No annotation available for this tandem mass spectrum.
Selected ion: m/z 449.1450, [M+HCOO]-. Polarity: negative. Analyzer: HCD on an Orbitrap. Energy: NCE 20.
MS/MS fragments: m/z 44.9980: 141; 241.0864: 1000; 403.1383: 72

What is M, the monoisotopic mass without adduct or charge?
404.1471
Determine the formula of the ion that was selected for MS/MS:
C22H25O10-
Assigned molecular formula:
C21H24O8
What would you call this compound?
Pinostilbenoside
SMILES:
COc1cc(O)cc(C=Cc2ccc(OC3OC(CO)C(O)C(O)C3O)cc2)c1
What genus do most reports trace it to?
Pinus
